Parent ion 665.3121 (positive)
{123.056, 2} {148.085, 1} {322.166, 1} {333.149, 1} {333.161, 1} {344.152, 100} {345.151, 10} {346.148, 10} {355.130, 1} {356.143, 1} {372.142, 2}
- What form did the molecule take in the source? [2M+Na]+
- Computed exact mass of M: 321.1623
- Which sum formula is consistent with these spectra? C15H23N5OS
- Groups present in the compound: urea; pyrazole; thiazole
- Proposed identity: 1-[(2-tert-butyl-1,3-thiazol-4-yl)methyl]-3-[(3-ethyl-1H-pyrazol-5-yl)methyl]urea
- Top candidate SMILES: CCc1cc(CNC(=O)NCc2csc(C(C)(C)C)n2)[nH]n1
- Instrument: Bruker timsTOF Pro 2
- CE: 20/40/60 eV combined
- Collision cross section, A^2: 293.4
